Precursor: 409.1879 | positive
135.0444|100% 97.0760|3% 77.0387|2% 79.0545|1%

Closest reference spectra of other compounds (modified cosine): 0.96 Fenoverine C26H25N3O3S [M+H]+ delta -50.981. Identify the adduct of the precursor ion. [M+H]+. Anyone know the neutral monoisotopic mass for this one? 408.1798. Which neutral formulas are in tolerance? C22H24N4O4 (+2.1 ppm), C13H29N8O3PS (-3.6 ppm), C16H25N8O3P (+4.7 ppm), C27H24N2O2 (-7.7 ppm); 126 CHNOPSFCl formulas within 10 ppm. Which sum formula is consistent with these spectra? C22H24N4O4. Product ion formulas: 135.0444 C8H7O2+. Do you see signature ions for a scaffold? 135.0444 = methylenedioxybenzyl or methoxybenzoyl; 77.0387 = phenyl. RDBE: 13. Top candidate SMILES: O=C1CN(C(=O)CN2CCN(Cc3ccc4c(c3)OCO4)CC2)c2ccccc2N1. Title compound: 4-(2-{4-[(1,3-dioxaindan-5-yl)methyl]piperazin-1-yl}acetyl)-1,2,3,4-tetrahydroquinoxalin-2-one. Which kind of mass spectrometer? Bruker timsTOF Pro 2. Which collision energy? 40 eV. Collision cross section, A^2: 194.8.
